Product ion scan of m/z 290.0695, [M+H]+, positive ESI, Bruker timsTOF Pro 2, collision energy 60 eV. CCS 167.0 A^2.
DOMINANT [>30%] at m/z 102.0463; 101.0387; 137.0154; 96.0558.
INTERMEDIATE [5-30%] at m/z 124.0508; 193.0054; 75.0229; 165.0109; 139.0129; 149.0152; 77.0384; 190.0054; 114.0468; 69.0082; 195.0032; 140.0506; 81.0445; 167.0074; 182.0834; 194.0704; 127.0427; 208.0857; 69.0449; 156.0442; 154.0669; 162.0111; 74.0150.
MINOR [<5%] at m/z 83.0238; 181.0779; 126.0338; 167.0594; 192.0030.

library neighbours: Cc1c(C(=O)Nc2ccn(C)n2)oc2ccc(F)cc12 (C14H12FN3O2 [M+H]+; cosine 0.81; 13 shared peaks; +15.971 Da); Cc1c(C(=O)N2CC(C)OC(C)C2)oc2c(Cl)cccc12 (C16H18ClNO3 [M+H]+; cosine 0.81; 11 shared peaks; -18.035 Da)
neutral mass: 289.0618
candidate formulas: C14H12ClN3O2 (+1.5 ppm), C10H10F3N5S (+4.6 ppm), C7H17ClN3O5P (+9.6 ppm); 46 CHNOPSFCl formulas within 10 ppm
formula: C14H12ClN3O2
fragments: 137.0154 C8H6Cl+, 124.0508 C5H6N3O+, 102.0463 C8H6+, 101.0387 C8H5+, 96.0558 C4H6N3+
groups: amide, benzene ring, furan, pyrazole, aryl chloride
smiles: Cc1c(C(=O)Nc2ccn(C)n2)oc2ccc(Cl)cc12
